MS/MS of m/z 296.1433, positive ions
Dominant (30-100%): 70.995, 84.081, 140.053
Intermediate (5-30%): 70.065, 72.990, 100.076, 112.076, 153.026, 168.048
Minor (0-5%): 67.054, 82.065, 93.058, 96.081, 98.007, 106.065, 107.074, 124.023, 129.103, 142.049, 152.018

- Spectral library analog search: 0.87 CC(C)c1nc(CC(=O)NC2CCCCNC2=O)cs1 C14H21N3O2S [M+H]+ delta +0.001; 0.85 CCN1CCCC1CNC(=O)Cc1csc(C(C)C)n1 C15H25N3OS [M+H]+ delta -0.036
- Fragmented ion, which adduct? [M+H]+
- Which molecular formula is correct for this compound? C14H21N3O2S
- Give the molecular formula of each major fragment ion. 140.053 C7H10NS+, 112.076 C6H10NO+, 84.081 C5H10N+
- What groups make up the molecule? amide, piperidine, thiazole
- Output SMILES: CC(C)c1nc(CC(=O)N2CCCC(C(N)=O)C2)cs1
- Instrument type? Bruker timsTOF Pro 2
- Energy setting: 60 eV
- Collision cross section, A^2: 167.2
